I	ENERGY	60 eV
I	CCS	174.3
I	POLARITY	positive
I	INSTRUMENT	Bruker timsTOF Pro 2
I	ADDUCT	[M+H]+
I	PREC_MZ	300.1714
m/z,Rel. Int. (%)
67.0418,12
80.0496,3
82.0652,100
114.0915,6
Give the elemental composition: C17H21N3O2. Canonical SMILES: COC1CC(C(=O)NC2(c3cccc(C#N)c3)CC2)N(C)C1.
